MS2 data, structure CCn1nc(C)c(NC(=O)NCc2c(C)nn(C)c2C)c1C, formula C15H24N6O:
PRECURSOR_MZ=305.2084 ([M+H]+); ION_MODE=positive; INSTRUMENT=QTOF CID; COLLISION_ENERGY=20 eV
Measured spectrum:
111.092;513
123.092;999
140.119;66
166.098;599
195.125;233
305.209;977
Ion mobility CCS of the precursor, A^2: 179.4
